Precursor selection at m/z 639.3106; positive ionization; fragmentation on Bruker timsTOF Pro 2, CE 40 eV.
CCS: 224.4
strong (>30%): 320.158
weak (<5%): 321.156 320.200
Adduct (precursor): [2M+H]+
Which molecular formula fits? C14H20F3N3O2
Formula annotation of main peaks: 320.158 C14H21F3N3O2+
